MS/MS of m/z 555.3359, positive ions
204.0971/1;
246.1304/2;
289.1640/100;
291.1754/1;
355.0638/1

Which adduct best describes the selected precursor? [2M+Na]+. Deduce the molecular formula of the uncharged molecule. C13H22N4O2. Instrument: Bruker timsTOF Pro 2. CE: 40 eV. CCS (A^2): 228.4.
